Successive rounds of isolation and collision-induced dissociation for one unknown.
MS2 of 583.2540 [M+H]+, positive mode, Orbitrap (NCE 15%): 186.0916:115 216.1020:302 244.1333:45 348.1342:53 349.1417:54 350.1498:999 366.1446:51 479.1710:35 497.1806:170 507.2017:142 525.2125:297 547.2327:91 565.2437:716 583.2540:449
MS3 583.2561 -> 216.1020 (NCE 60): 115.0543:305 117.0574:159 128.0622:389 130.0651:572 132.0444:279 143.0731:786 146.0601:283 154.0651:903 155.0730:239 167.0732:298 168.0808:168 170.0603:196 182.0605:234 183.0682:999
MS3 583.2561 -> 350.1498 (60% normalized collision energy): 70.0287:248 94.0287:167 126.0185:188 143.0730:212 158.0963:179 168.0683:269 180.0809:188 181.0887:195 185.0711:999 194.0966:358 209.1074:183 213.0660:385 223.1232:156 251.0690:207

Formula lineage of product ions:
C33H35N4O6+ -(C20H21N3O4)-> C13H14NO2+
C33H35N4O6+ -(C13H15NO3)-> C20H20N3O3+
FORMULA	C33H34N4O6
SMILES	COC1C2(O)C(=O)N3C=CC(C)(C)c4[nH]c5ccccc5c4C=C3C(=O)N2C23C(CO)C(C)(C)N2c2ccccc2C13O
NAME	Okaramine D
